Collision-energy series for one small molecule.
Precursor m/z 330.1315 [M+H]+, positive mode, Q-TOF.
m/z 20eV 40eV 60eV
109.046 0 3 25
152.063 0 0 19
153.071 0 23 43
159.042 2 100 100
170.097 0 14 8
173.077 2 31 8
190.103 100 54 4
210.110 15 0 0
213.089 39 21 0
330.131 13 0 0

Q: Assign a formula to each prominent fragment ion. 213.089 C12H12F3+, 170.097 C12H12N+, 159.042 C8H6F3+
What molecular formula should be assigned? C16H18F3NO3
So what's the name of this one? 2-methyl-2-({2-[2-(trifluoromethyl)phenyl]cyclopentyl}carbamoyl)acetic acid
Structure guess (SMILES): CC(C(=O)O)C(=O)NC1CCCC1c1ccccc1C(F)(F)F
